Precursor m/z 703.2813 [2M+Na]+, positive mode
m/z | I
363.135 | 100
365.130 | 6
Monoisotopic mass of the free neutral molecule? 340.1457. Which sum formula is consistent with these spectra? C16H24N2O4S. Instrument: Bruker timsTOF Pro 2. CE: 20 eV. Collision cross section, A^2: 255.7.
